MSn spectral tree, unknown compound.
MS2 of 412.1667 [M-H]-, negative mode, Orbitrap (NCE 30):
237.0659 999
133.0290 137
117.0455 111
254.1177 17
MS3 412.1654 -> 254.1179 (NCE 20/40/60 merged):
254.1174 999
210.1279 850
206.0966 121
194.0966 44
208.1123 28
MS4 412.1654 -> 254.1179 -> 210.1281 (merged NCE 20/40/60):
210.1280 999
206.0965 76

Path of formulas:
C25H22N3O3- -(C9H6N2O)-> C16H16NO2- -(CO2)-> C15H16N-
1. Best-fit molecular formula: C25H23N3O3
2. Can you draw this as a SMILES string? CCc1cccc(C)c1NC(=O)COc1ccccc1C(=O)Nc1ccc(C#N)cc1
